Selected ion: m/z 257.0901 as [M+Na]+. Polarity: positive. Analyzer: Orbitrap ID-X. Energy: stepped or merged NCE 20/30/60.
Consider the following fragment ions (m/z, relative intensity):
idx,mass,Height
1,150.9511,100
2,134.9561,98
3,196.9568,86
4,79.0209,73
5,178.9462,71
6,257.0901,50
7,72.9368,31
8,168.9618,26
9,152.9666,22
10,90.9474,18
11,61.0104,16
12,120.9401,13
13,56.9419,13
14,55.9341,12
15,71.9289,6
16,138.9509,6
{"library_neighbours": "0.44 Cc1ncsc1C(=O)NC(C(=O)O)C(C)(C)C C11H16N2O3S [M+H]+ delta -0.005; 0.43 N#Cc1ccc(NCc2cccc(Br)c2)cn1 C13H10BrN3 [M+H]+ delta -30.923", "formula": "C12H14N2O3"}
